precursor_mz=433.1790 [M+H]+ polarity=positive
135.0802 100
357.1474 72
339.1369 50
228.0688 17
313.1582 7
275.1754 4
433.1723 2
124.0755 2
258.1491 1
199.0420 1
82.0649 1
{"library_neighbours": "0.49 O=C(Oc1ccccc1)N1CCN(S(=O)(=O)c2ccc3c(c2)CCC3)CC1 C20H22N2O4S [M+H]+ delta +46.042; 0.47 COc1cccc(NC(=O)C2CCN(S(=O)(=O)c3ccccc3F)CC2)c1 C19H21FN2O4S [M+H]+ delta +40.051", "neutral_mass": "432.1719", "formula": "C22H28N2O5S", "fragments": "357.1474 C16H25N2O5S+, 339.1369 C16H23N2O4S+, 313.1582 C15H25N2O3S+, 228.0688 C10H14NO3S+, 135.0802 C9H11O+", "groups": "methoxy, sulfonamide, carbamate, benzene ring, piperidine", "smiles": "C1CN(C(=O)Oc2ccccc2)CCC1CNS(=O)(=O)CCc1ccc(OC)cc1", "instrument": "Orbitrap ID-X", "collision_energy": "15% (normalized)"}
